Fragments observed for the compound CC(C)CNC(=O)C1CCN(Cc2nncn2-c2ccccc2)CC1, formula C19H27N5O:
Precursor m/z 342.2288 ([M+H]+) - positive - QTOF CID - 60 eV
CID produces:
#m/z	Abundance [%]	Annotation
77.0393	2	C6H5+
79.0551	3	C6H7+
80.0503	4	C5H6N+
81.0581	5	C5H7N+
86.0968	2	C5H12N+
93.0580	3	C6H7N+
94.0659	10	C6H8N+
96.0816	100	C6H10N+
98.0608	38	C5H8NO+
98.0971	11	C6H12N+
108.0813	7	C7H10N+
112.0765	47	C6H10NO+
123.0925	13	C7H11N2+
124.0765	6	C7H10NO+
126.0919	37	C7H12NO+
154.1237	34	C9H16NO+
168.1392	34	C10H18NO+
197.1655	33	C11H21N2O+
CCS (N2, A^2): 187.5
